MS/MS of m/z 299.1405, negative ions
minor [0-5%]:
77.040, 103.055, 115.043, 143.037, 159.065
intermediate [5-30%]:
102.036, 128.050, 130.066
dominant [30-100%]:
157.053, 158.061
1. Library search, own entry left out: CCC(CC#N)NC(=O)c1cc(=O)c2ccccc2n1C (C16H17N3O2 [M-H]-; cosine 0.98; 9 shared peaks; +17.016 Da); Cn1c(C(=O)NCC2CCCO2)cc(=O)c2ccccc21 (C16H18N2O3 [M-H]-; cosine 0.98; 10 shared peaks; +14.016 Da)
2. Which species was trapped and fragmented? [M-H]-
3. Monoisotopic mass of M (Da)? 300.1474
4. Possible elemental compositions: C17H20N2O3 (+1.3 ppm), C13H24F3O2P (+3.9 ppm), C12H20F4N2O2 (+5.6 ppm), C8H25N6O2PS (-6.5 ppm), C9H25ClN6OS (-7.1 ppm); 33 CHNOPSFCl formulas within 10 ppm
5. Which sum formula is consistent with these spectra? C17H20N2O3
6. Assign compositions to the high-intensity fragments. 158.061 C10H8NO-; 157.053 C10H7NO-; 130.066 C9H8N-; 128.050 C9H6N-
7. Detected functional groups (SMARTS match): amide, alcohol, benzene ring, pyridine
8. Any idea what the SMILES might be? Cn1c(C(=O)NCC2(O)CCCC2)cc(=O)c2ccccc21
9. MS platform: Bruker timsTOF Pro 2
10. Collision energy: 40 eV
11. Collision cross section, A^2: 174.5
